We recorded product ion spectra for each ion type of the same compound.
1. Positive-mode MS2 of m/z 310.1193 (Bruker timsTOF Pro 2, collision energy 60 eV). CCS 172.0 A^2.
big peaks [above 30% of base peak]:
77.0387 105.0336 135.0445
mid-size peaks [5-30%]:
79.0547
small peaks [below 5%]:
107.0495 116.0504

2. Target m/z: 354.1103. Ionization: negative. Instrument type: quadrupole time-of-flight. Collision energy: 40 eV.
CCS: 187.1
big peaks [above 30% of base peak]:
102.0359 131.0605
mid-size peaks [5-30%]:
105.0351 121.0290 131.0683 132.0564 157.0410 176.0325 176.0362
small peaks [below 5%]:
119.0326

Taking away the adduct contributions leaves 309.1120 from 310.1193 as [M+H]+, 309.1121 from 354.1103 as [M+HCOO]-.
What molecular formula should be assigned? C17H15N3O3. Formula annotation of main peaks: from the [M+HCOO]- precursor, 176.0362 C9H6NO3-, 157.0410 C9H5N2O-, 131.0605 C8H7N2-, 121.0290 C7H5O2-, 102.0359 C7H4N-. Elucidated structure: c12ccc(CNC(=O)NCc3cccc(C#N)c3)cc1OCO2.
